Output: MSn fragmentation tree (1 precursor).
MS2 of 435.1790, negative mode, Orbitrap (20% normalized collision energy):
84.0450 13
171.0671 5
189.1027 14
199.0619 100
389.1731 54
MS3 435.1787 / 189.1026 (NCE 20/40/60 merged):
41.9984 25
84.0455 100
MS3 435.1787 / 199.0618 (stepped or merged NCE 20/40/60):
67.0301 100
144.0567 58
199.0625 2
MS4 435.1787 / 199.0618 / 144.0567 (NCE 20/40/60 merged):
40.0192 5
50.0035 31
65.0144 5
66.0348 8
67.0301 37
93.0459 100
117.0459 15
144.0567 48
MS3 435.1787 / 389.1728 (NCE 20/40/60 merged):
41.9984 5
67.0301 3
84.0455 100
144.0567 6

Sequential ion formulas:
C22H23N6O4-, minus C11H10N4O3 gives C11H13N2O-
C22H23N6O4-, minus C12H16N2O3 gives C10H7N4O-, minus C2HNO gives C8H6N3-
C22H23N6O4-, minus CH2O2 gives C21H21N6O2-
adduct	[M+HCOO]-
formula	C21H22N6O2
smiles	c1cncn1-c1ccc(CNC(=O)Nc2ccc(CN3CCCC3=O)cc2)cn1
